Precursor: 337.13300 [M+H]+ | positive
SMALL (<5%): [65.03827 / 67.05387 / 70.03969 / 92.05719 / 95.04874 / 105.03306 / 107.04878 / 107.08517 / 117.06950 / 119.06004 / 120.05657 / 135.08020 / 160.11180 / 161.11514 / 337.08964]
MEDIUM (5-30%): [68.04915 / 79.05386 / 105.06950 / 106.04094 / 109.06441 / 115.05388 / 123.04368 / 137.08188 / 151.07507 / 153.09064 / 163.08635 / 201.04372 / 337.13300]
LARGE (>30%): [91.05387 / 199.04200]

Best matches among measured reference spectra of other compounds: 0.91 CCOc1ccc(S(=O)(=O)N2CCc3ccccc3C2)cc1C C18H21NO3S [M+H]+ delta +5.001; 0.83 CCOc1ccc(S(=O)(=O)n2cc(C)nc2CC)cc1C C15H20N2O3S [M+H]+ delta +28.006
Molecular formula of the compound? C15H20N4O3S
Precursor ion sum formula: C15H21N4O3S+
Canonical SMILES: CCOc1ccc(S(=O)(=O)N2CCC(n3nccn3)C2)cc1C
MS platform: Orbitrap ID-X
Collision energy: NCE 20/30/60 merged
